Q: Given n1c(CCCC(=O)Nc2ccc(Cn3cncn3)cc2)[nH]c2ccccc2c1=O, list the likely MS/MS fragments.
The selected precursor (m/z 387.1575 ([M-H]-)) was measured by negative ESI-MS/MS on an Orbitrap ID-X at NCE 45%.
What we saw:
peak_mz | INTENSITY (%)
68.0248 | 100
159.0555 | 27
171.0553 | 8
185.0709 | 8
213.0659 | 72
318.1246 | 4
